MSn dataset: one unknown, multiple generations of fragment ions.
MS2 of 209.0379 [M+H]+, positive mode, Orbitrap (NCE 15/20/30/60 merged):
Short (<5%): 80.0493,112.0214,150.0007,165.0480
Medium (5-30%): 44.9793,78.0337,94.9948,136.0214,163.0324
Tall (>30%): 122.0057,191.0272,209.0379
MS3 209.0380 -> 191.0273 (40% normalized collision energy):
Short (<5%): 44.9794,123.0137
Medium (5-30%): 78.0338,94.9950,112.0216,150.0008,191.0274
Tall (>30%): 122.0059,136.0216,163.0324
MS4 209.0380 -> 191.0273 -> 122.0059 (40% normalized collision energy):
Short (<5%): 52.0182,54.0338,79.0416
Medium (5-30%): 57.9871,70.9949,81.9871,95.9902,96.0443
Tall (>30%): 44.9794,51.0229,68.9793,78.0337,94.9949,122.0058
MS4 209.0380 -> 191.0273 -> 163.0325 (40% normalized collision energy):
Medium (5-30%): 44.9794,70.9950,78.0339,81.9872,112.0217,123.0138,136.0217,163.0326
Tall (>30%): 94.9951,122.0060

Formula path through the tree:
C9H9N2O2S+ -(H2O)-> C9H7N2OS+ -(CO)-> C8H7N2S+
Question: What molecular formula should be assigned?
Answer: C9H8N2O2S
Question: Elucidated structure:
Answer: Cc1nc(-c2c[nH]c(C(=O)O)c2)cs1
